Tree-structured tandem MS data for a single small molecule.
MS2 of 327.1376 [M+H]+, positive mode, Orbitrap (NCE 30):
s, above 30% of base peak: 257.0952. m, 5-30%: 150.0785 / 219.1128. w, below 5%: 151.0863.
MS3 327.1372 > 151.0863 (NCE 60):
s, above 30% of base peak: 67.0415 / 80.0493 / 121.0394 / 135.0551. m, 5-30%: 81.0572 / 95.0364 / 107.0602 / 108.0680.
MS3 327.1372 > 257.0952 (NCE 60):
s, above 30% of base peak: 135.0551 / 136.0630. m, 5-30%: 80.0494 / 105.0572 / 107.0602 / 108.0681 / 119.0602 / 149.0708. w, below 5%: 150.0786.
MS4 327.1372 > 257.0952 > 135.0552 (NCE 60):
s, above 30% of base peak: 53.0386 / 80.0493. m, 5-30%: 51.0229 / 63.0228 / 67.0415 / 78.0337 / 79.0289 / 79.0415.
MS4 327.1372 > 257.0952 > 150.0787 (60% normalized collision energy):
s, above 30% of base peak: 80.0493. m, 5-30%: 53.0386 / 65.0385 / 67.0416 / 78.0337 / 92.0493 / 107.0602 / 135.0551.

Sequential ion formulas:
C15H23N2O4S+ -(C7H12O3S)-> C8H11N2O+
C15H23N2O4S+ -(C4H6O)-> C11H17N2O3S+ -(C4H10O2S)-> C7H7N2O+
C15H23N2O4S+ -(C4H6O)-> C11H17N2O3S+ -(C3H7O2S)-> C8H10N2O+
{"formula": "C15H22N2O4S", "smiles": "CC(C)S(=O)(=O)Nc1ccc2c(c1)OCC(C)(C)C(=O)N2C"}
